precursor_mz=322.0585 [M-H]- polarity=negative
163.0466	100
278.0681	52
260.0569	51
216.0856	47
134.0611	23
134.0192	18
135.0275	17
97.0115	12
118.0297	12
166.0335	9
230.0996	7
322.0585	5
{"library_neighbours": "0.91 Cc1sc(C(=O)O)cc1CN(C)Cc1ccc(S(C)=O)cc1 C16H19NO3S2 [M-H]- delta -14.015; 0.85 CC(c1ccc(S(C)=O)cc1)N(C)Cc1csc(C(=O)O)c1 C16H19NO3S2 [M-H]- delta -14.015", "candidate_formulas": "C8H19Cl2N3O6 (+2.1 ppm), C15H17NO3S2 (+2.4 ppm), C9H18N5O2PS2 (+5.6 ppm); 73 CHNOPSFCl formulas within 10 ppm", "formula": "C15H17NO3S2", "fragments": "278.0681 C14H16NOS2-, 260.0569 C14H14NS2-, 163.0466 C9H9NS-", "rdbe": "8", "smiles": "CN(Cc1ccc(S(C)=O)cc1)Cc1csc(C(=O)O)c1", "name": "4-({[(4-methanesulfinylphenyl)methyl](methyl)amino}methyl)thiophene-2-carboxylic acid", "instrument": "Bruker timsTOF Pro 2", "collision_energy": "20/40/60 eV combined", "ccs": "170.4"}
